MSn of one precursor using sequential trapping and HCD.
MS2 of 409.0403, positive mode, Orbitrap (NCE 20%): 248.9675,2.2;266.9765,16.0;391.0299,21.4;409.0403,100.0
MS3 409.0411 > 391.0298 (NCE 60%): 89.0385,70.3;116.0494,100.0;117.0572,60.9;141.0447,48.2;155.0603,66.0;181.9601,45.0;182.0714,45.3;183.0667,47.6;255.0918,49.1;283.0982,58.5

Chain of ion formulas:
C18H14BrN6O+ -(H2O)-> C18H12BrN6+
Which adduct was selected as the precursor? [M+H]+. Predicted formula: C18H13BrN6O. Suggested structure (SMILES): O=C(Nc1cn[nH]c1-c1ccccn1)c1ccn(-c2ccc(Br)cc2)n1.
